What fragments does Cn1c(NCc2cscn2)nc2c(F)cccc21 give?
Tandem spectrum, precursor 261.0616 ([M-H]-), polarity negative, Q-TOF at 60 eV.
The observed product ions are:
strong (>30%): 149.039
medium (5-30%): 83.991 [C3H2NS-]
weak (<5%): 164.062 [C8H7FN3-] 115.036
Ion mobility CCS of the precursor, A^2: 157.9
